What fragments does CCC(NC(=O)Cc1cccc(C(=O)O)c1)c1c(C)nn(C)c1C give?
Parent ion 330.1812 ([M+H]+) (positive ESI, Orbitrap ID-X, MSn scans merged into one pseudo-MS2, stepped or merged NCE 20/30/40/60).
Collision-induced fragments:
151.123 100.0
123.092 82.2
109.076 51.7
56.049 34.5
149.107 28.7
111.092 26.7
94.065 17.7
42.034 8.1
95.073 7.6
110.096 7.0
108.081 6.7
80.049 6.5
330.182 4.9
135.092 4.7
177.102 4.4
68.049 4.4
136.100 3.8
121.076 3.6
70.065 3.1
133.076 3.1
